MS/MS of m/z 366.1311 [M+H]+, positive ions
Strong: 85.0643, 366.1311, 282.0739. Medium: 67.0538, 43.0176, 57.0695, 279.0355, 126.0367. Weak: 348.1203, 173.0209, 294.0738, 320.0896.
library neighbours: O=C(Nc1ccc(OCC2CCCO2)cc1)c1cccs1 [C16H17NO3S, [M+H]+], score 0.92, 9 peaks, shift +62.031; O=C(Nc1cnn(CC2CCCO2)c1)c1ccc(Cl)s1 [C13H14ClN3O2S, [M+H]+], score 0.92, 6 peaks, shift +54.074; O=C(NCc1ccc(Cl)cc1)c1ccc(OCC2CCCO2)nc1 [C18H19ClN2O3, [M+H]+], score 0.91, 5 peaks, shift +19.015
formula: C19H18F3NO3
smiles: O=C(Nc1ccc(OCC2CCCO2)cc1)c1cccc(C(F)(F)F)c1
instrument: Orbitrap ID-X
collision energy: 20% (normalized)
